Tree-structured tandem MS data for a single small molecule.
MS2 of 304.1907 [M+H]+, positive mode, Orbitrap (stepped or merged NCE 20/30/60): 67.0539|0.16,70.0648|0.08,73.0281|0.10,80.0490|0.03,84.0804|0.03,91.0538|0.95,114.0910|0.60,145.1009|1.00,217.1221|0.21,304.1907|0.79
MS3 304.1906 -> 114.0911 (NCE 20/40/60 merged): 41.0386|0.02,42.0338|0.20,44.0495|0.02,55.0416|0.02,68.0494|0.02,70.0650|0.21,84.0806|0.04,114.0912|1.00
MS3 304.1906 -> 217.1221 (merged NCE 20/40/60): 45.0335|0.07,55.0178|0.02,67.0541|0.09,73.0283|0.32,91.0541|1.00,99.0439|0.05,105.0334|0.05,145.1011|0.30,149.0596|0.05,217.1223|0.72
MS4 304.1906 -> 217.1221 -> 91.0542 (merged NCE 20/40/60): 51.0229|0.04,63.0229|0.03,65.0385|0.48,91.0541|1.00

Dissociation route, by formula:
C18H26NO3+ -(C12H14O2)-> C6H12NO+
C18H26NO3+ -(C4H9NO)-> C14H17O2+ -(C7H10O2)-> C7H7+
1. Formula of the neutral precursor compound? C18H25NO3
2. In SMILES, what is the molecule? O=C(OCCN1CCOCC1)C1(c2ccccc2)CCCC1
